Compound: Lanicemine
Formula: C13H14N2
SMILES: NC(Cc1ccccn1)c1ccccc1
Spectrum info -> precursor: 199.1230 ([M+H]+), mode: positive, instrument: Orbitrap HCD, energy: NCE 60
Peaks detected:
m/z	abundance	assignment
78.0337	87	C5H4N+
79.0541	148	C6H7+
94.0650	428	C6H8N+
103.0542	46	C8H7+
106.0651	246	C7H8N+
115.0542	51
117.0573	57
167.0732	999
180.0812	298
181.0891	77	C13H11N+
182.0969	257	C13H12N+
